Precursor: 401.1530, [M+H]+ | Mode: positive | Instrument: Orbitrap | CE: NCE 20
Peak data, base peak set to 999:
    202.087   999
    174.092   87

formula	C21H24N2O4S
smiles	CC(C)c1cccc(S(=O)(=O)NC(=O)CCC2Cc3ccccc3NC2=O)c1
